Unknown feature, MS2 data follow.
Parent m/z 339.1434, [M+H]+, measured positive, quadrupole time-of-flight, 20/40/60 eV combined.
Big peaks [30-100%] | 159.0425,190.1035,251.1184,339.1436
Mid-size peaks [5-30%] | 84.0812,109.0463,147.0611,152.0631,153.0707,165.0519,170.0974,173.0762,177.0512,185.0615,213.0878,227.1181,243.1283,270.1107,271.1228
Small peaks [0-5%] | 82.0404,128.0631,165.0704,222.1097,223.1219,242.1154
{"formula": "C16H17F3N4O", "groups": "amide; benzene ring; trifluoromethyl", "smiles": "O=C(Cn1ccnn1)NC1CCCC1c1ccccc1C(F)(F)F"}
